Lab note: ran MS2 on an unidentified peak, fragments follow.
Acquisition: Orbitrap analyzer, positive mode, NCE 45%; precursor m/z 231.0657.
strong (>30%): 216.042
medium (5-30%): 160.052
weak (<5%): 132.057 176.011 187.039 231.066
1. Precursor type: [M+H]+
2. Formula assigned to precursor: C13H11O4+
3. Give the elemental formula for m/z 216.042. C12H8O4+
4. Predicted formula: C13H10O4
5. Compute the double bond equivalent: 9
6. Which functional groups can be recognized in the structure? methoxy; benzene ring; furan
7. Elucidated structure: COc1c2ccoc2cc2oc(C)cc(=O)c12
8. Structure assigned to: Visnagin
9. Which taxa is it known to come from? Ammi visnaga, Pimpinella wallichiana and 1 more
